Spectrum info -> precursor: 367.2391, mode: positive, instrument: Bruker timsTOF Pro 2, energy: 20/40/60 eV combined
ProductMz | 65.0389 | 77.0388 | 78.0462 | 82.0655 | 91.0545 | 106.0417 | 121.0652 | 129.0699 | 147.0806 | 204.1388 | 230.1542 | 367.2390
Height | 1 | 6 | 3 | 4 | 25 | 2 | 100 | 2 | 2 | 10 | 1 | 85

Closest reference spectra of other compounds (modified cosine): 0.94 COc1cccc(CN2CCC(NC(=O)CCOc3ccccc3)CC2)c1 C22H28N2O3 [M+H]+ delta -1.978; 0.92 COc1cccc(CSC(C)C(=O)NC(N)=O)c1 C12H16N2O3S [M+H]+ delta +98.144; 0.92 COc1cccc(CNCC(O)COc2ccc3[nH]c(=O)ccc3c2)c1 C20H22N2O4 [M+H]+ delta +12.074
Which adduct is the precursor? [M+H]+
Candidate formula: C23H30N2O2
Top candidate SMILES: COc1cccc(CN2CCC(NC(=O)CCCc3ccccc3)CC2)c1
